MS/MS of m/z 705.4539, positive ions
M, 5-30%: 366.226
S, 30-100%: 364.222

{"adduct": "[2M+Na]+", "neutral_mass": "341.2315", "formula": "C17H31N3O4", "instrument": "Bruker timsTOF Pro 2", "collision_energy": "40 eV", "ccs": "272.9"}
